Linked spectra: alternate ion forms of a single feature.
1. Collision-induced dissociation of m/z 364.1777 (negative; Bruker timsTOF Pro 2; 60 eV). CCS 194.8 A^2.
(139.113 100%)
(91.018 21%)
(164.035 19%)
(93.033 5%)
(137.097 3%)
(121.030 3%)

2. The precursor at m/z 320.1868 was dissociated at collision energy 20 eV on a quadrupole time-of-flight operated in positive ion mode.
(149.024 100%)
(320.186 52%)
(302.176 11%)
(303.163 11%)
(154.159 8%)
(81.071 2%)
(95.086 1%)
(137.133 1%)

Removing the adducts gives 319.1795 from 364.1777 as [M+HCOO]-, 319.1795 from 320.1868 as [M+H]+.
{"formula": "C18H25NO4", "fragments": "from the [M+H]+ precursor, 303.163 C18H23O4+; 302.176 C18H24NO3+; 154.159 C10H20N+; 149.024 C8H5O3+", "smiles": "O=C(NCC(CO)CC1CCCCC1)c1ccc2c(c1)OCO2"}
